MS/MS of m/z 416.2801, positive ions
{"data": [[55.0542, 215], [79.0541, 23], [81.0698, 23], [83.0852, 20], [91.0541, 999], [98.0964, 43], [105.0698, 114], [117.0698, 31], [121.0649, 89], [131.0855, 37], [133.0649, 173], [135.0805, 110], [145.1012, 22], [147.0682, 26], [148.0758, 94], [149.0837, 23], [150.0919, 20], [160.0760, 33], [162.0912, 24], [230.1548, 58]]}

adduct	[M+H]+
formula	C25H37NO4
fragments	230.1548 C15H20NO+; 148.0758 C9H10NO+; 135.0805 C9H11O+; 133.0649 C9H9O+; 121.0649 C8H9O+; 105.0698 C8H9+; 91.0541 C7H7+; 55.0542 C4H7+
diagnostic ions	91.0541 = benzyl/tropylium
class	Benzyl alcohols
smiles	OCc1cc(C(O)CNCCCCCCOCCCCc2ccccc2)ccc1O
name	salmeterol
instrument	Orbitrap ID-X
collision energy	NCE 60%
